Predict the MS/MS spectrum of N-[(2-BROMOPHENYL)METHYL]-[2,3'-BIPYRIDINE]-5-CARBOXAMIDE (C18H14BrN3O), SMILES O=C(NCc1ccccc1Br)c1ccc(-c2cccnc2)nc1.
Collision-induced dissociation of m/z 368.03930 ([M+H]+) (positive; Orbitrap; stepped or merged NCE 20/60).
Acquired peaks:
strong (>30%): 156.06785 [C10H8N2+] 368.03860 [C18H15BrN3O+]
medium (5-30%): 130.06488 157.07581 [C10H9N2+] 182.07117 [C11H8N3+] 185.07077 [C11H9N2O+]
weak (<5%): 155.06009 [C10H7N2+] 168.96456 [C7H6Br+] 212.08180 [C12H10N3O+] 258.10233 [C17H12N3+] 288.11333 [C18H14N3O+]
